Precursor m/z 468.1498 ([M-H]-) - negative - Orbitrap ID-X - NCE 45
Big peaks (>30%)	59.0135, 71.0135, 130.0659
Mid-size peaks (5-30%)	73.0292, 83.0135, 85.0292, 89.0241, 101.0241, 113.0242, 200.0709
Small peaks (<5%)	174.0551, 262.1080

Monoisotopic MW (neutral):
469.1584
Formulas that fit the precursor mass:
C18H27N7O4S2 (+1.0 ppm), C21H26F2N3O5P (-1.6 ppm), C21H27NO11 (-2.8 ppm), C15H26ClF2N9O2S (-3.4 ppm), C16H33ClFNO9S (+4.7 ppm); 140 CHNOPSFCl formulas within 5 ppm
Deduce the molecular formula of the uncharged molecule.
C21H27NO11
Assign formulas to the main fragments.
130.0659 C9H8N-, 101.0241 C4H5O3-, 89.0241 C3H5O3-, 71.0135 C3H3O2-, 59.0135 C2H3O2-
Which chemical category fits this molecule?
Indoles and derivatives / Indolyl carboxylic acids and derivatives
SMILES:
O=C(O)Cc1cn(C2OCC(O)C(O)C2OC2OC(CO)C(O)C(O)C2O)c2ccccc12
